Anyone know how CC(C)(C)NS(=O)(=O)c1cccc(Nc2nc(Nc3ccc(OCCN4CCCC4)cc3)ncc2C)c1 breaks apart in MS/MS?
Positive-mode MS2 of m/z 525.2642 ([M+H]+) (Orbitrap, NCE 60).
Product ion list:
mz: 98.096,84.081,56.049,70.065,71.073,55.054
Height: 999,263,116,81,63,34
label: C6H12N+,C5H10N+,C3H6N+,C4H8N+,C4H9N+,C4H7+
